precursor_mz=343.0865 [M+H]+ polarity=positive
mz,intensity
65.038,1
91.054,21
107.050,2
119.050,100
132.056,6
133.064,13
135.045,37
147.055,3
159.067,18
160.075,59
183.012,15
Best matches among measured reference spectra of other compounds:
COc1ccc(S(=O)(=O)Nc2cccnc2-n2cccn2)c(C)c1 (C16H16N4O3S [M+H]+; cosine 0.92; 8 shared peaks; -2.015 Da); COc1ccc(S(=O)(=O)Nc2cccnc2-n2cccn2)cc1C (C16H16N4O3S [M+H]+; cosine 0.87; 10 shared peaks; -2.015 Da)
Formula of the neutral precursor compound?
C16H14N4O3S
Formula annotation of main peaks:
159.067 C8H7N4+, 119.050 C8H7O+, 91.054 C7H7+
Substructure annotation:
sulfonamide, benzene ring, pyridine, pyrazole
Propose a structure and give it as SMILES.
O=S(=O)(Nc1cccnc1-n1cccn1)c1ccc2c(c1)CCO2
Which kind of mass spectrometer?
Bruker timsTOF Pro 2
Which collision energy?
40 eV
CCS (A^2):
172.2
